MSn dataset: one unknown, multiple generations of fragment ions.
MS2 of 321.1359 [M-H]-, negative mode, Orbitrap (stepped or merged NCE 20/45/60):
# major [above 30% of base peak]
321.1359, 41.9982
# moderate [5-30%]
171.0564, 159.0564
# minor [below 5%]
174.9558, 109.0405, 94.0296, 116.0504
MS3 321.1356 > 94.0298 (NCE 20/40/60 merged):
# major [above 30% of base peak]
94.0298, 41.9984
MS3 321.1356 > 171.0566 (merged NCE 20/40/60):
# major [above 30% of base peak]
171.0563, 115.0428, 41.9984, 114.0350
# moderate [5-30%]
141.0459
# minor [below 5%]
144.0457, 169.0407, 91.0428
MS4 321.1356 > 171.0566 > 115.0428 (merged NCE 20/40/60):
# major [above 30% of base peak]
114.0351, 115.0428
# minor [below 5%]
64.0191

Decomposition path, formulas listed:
C18H17N4O2- -(C13H13N3O)-> C5H4NO-
C18H17N4O2- -(C8H10N2O)-> C10H7N2O- -(C2H2NO)-> C8H5N-
{"formula": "C18H18N4O2", "smiles": "Cc1ccc(=O)n(CC2CN(C(=O)c3ccc4cc[nH]c4c3)C2)n1", "name": "2-{[1-(1H-indole-6-carbonyl)azetidin-3-yl]methyl}-6-methyl-2,3-dihydropyridazin-3-one"}
